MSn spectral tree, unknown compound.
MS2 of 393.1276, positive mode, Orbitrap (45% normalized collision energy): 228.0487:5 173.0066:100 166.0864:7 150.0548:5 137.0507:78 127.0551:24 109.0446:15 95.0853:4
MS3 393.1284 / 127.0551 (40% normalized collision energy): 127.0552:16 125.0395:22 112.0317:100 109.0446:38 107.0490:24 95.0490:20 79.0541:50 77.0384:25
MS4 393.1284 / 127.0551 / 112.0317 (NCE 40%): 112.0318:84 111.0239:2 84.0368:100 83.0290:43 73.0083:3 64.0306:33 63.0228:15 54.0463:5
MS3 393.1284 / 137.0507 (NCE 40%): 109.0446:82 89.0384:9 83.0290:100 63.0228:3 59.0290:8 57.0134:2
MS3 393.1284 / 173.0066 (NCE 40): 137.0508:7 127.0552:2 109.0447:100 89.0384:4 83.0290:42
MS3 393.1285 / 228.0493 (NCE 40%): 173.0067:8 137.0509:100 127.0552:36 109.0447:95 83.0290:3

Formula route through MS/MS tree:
C19H22FN2O4S+, minus C12H16N2O2 gives C7H6FO2S+
C19H22FN2O4S+, minus C9H11NO2 gives C10H11FNO2S+
- In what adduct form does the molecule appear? [M+H]+
- Determine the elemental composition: C19H21FN2O4S
- Structural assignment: C1CC1n1c(C)cc(OC2CN(S(=O)(=O)c3ccc(F)c(C)c3)C2)cc1=O
